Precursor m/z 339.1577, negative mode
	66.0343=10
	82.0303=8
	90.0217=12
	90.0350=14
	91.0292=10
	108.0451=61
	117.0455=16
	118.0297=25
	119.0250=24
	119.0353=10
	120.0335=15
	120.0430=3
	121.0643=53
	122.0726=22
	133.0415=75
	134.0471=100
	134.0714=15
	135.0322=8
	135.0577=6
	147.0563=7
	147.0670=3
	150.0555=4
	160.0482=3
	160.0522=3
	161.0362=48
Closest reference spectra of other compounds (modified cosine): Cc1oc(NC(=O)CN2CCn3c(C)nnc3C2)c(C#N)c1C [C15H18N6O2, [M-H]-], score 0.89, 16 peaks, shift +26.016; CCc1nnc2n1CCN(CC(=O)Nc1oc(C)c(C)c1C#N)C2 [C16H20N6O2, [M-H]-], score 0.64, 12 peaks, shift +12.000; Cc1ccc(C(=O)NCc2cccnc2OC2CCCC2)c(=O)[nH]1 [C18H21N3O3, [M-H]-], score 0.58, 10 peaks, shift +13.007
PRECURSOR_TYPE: [M-H]-
Calculate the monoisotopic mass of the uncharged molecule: 340.1648
Possible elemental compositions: C17H20N6O2 (+0.6 ppm), C15H25N4O3P (-4.3 ppm), C11H22F2N6O4 (-6.1 ppm), C12H26FN4O4P (-7.6 ppm); 45 CHNOPSFCl formulas within 10 ppm
What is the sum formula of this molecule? C17H20N6O2
The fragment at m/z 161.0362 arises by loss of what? C9H14N4
Output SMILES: Cc1oc(NC(=O)CN2CCn3c(nnc3C3CC3)C2)c(C#N)c1C
Can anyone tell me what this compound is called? N-(3-cyano-4,5-dimethylfuran-2-yl)-2-{3-cyclopropyl-5H,6H,7H,8H-[1,2,4]triazolo[4,3-a]pyrazin-7-yl}acetamide
MS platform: Bruker timsTOF Pro 2
Energy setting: 60 eV
Collision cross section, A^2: 192.2
